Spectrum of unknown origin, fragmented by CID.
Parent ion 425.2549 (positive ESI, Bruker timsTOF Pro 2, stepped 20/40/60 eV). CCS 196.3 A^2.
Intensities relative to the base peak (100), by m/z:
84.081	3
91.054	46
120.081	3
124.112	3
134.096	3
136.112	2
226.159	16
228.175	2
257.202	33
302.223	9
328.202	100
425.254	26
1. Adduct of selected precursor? [M+H]+
2. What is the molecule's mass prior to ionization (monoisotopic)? 424.2474
3. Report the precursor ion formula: C24H33N4O3+
4. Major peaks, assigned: 328.202 C19H26N3O2+, 302.223 C18H28N3O+, 257.202 C17H25N2+, 226.159 C16H20N+, 91.054 C7H7+
5. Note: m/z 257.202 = C17H25N2+
6. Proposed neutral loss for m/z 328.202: C5H7NO
7. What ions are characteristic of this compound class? 91.054 = benzyl/tropylium; 84.081 = tetrahydropyridinium (piperidine type)
8. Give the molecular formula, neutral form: C24H32N4O3
9. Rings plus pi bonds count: 11
10. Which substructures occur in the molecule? amide, tertiary amine, urea, benzene ring, piperidine, pyrrolidine, furan
11. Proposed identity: 3-{2-[2-(1-benzylpiperidin-4-yl)pyrrolidin-1-yl]acetyl}-1-[(furan-2-yl)methyl]urea
12. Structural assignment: O=C(CN1CCCC1C1CCN(Cc2ccccc2)CC1)NC(=O)NCc1ccco1
